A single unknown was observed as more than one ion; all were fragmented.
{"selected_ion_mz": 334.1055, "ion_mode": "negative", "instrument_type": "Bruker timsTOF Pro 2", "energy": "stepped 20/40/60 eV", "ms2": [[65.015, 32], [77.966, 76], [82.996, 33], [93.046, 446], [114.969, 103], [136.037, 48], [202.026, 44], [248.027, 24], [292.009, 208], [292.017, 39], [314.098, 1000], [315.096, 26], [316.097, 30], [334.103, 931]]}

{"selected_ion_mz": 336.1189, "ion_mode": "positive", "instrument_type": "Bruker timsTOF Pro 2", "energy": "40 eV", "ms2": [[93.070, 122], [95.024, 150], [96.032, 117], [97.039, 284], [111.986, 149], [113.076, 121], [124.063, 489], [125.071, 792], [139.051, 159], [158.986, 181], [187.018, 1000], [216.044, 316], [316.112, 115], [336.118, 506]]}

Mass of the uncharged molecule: 335.1128 from 334.1055 as [M-H]-; 335.1116 from 336.1189 as [M+H]+.
Q: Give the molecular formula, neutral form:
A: C13H19F2N3O3S
Q: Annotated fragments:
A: from the [M-H]- precursor, 314.098 C13H17FN3O3S-; 202.026 C7H6F2N3S-; 93.046 C5H5N2-; 77.966 NO2S-; 65.015 C3HN2-
Q: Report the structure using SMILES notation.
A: O=S(=O)(NCC1CCCCC1(F)F)c1cnn2c1OCCC2
